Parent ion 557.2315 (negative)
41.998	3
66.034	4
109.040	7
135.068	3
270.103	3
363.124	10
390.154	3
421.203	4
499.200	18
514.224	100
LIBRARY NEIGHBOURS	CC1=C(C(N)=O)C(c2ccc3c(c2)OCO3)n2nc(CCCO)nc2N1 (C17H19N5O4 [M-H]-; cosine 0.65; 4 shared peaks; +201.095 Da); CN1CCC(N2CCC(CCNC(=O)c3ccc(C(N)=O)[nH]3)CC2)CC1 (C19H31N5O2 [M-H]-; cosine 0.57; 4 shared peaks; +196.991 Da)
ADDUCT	[M-H]-
FORMULA	C30H31FN6O4
PRECURSOR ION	C30H30FN6O4-
GROUPS	amide, methoxy, benzene ring, pyrazole, aryl fluoride
SMILES	COc1c(C)cc(NC(=O)c2nn(Cc3ccc(F)cc3)c3c2CN(C(=O)c2ccc[nH]2)CC3(C)C(N)=O)cc1C
INSTRUMENT	Orbitrap ID-X
COLLISION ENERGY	NCE 30
